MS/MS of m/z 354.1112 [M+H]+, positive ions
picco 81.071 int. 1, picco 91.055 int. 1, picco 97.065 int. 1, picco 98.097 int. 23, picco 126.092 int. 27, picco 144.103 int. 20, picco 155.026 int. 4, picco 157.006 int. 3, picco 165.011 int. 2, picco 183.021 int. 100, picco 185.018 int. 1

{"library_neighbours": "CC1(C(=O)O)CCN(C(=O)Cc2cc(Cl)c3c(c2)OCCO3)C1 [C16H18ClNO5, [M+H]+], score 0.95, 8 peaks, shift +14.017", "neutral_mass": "353.1030", "candidate_formulas": "C10H19F4N3O4S (+1.9 ppm), C10H18Cl2FN9 (-2.0 ppm), C17H20ClNO5 (+2.6 ppm); 87 CHNOPSFCl formulas within 10 ppm", "formula": "C17H20ClNO5", "fragments": "183.021 C9H8ClO2+; 126.092 C7H12NO+; 98.097 C6H12N+", "smiles": "CC1CCC(C(=O)O)CN1C(=O)Cc1cc(Cl)c2c(c1)OCCO2", "instrument": "Bruker timsTOF Pro 2", "collision_energy": "40 eV", "ccs": "186.7"}
